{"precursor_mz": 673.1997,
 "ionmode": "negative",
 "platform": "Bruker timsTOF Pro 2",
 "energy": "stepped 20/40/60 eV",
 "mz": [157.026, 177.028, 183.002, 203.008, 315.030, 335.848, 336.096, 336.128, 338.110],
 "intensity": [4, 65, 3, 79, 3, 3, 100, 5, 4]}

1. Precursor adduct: [2M-H]-
2. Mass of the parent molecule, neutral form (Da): 337.1038
3. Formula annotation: C16H14F3N3O2
4. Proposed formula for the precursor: C32H27F6N6O4-
5. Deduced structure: O=C(NCC1Cc2ccccc21)Nc1cc(C(F)(F)F)c[nH]c1=O
